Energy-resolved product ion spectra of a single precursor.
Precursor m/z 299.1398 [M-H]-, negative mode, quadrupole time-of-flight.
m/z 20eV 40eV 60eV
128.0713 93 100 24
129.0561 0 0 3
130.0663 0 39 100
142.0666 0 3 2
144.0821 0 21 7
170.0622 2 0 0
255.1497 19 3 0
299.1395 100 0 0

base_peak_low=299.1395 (C17H19N2O3-); base_peak_high=130.0663 (C9H8N-)
Question: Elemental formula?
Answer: C17H20N2O3
Question: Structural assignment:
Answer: Cc1cn(CC(=O)N2CCC(C(=O)O)CC2)c2ccccc12
